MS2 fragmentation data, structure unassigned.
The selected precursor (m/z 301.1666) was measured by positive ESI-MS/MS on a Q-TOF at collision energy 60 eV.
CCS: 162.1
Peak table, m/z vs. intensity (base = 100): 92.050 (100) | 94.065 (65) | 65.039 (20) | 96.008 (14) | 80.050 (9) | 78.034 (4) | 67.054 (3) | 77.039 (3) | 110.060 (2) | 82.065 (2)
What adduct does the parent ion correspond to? [M+H]+. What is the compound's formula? C16H20N4O2. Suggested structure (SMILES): CN(Cc1cccnc1)CC1CCN(C(=O)c2ccon2)C1.
